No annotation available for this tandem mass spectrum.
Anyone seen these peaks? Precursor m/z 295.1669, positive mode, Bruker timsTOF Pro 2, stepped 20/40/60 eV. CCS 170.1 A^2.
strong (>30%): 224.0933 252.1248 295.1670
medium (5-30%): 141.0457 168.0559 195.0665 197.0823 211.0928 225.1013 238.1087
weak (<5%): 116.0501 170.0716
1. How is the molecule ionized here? [M+H]+
2. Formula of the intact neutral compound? C16H18N6
3. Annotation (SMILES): n1(-c2ccccc2)ncc2c(N3CCCNCC3)ncnc21
